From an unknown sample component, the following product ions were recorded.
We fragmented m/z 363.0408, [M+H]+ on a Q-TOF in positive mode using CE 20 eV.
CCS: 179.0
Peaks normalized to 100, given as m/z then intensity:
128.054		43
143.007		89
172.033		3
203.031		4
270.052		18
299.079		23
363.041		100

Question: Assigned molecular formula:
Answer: C14H16ClFN2O2S2
Question: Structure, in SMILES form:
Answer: CCc1cnc(CCNS(=O)(=O)Cc2cc(Cl)ccc2F)s1
